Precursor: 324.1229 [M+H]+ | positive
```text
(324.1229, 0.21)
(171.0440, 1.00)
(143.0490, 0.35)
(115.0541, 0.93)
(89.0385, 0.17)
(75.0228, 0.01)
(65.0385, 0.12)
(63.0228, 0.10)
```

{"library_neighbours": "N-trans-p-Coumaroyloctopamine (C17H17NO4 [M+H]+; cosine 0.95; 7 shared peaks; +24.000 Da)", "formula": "C19H17NO4", "fragments": "171.0440 C11H7O2+; 143.0490 C10H7O+; 115.0541 C9H7+; 89.0385 C7H5+; 65.0385 C5H5+; 63.0228 C5H3+", "rdbe": "12", "smiles": "C1=CC(C(=O)Nc2ccc(OC)cc2OC)=Cc2ccccc2O1", "instrument": "Orbitrap ID-X, MSn scans merged into one pseudo-MS2", "collision_energy": "merged NCE 15/20/30/40/60"}
